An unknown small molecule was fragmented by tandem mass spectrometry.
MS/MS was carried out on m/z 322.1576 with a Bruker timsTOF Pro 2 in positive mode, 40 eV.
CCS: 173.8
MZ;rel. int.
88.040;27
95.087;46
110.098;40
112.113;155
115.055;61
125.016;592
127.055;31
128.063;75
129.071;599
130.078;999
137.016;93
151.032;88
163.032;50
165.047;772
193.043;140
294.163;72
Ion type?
[M+H]+
Neutral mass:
321.1496
The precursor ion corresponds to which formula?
C18H25ClNO2+
How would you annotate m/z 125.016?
C7H6Cl+
Give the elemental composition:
C18H24ClNO2
Annotated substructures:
amide; alcohol; benzene ring; piperidine; aryl chloride
What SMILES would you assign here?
C1CC(C(C)O)CCN1C(=O)C1(Cc2cccc(Cl)c2)CC1
